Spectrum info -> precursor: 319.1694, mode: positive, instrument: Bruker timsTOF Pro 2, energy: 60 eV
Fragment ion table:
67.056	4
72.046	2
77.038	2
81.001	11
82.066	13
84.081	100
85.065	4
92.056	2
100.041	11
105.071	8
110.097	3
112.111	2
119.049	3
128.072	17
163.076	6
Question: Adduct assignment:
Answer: [M+H]+
Question: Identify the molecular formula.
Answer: C14H26N2O4S
Question: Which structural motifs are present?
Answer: urea; piperidine
Question: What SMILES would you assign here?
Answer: CCOC1CCN(C(=O)NCC2(CS(C)(=O)=O)CC2)CC1
